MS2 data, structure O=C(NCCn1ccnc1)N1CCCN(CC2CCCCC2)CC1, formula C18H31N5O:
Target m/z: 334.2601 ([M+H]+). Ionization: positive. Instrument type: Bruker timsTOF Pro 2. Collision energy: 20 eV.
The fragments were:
[266.223:999];[197.201:701];
[334.261:571];[138.066:238]
Collision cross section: 176.6
